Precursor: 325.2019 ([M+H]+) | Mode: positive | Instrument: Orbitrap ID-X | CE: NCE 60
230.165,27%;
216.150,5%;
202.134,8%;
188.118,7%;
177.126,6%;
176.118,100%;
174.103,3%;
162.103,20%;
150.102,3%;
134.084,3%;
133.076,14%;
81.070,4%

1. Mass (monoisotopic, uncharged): 324.1950
2. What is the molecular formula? C19H24N4O
3. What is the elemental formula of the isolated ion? C19H25N4O+
4. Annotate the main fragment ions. 230.165 C14H20N3+; 202.134 C12H16N3+; 176.118 C10H14N3+; 162.103 C9H12N3+; 133.076 C8H9N2+
5. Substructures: pyridine, piperidine, pyrimidine
6. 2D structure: c1cnccc1OCC1CCCN(c2nc(C)nc3c2CCC3)C1
